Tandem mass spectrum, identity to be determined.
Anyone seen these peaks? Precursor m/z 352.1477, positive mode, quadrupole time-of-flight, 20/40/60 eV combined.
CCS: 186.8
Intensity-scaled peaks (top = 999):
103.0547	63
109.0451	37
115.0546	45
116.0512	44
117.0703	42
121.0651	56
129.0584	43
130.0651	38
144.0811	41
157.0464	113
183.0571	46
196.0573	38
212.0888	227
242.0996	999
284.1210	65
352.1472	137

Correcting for [M+H]+, the parent compound comes out at 352.1477 - 1.0073 = 351.1404 Da.
Formula: C17H19F2N3O3, +2.8 ppm, RDBE 9 (one of 64 candidates at 10 ppm).
Going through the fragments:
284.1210 C13H16F2N3O2+, loss of C4H4O
242.0996 C12H14F2NO2+, loss of C5H6N2O
212.0888 C11H12F2NO+, loss of C6H8N2O2
157.0464 C8H7F2O+, loss of C9H13N3O2
103.0547 C8H7+, loss of C9H13F2N3O3
Here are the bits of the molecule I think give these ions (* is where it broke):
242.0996 *CN1CCOC(c2cccc(OC(F)F)c2)C1
157.0464 *C(*)c1cccc(OC(F)F)c1
In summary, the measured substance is FC(F)Oc1cccc(C2CN(Cc3noc(C4CC4)n3)CCO2)c1, of composition C17H19F2N3O3.
